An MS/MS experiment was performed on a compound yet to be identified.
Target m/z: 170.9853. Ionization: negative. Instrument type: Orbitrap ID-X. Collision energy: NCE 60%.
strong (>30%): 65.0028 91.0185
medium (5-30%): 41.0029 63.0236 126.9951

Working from [M-H]-: M = 170.9853 + 1.0073 = 171.9926 Da.
Candidates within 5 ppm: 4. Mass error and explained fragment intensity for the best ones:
C6H5O4P +0.2 ppm, 100%
C5H7ClF2S +0.4 ppm, 0%
C7H5ClO3 -0.8 ppm, 100%
C5HFN2O4 +3.1 ppm, 12%
Fragment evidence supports C7H5ClO3 and C6H5O4P equally; accepted formula C7H5ClO3 at -0.8 ppm with RDBE 5.
Which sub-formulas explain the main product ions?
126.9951 C6H4ClO-, loss of carbon dioxide (CO2)
91.0185 C6H3O-, loss of CHClO2
63.0236 C5H3-, loss of C2HClO3
Verdict: 4-Chlorosalicylic acid, formula C7H5ClO3, SMILES c1(O)cc(Cl)ccc1C(=O)O.
